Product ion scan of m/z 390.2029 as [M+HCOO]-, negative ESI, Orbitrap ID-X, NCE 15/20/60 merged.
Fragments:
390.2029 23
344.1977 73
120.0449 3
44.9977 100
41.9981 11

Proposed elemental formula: C19H27N3O3. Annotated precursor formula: C20H28N3O5-. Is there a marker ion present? 41.9981 = cyanate. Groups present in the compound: amide; alcohol; tertiary amine; benzene ring; piperidine. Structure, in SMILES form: NC(=O)c1cccc(C(=O)NC2CCN(C3CCCCC3O)CC2)c1.
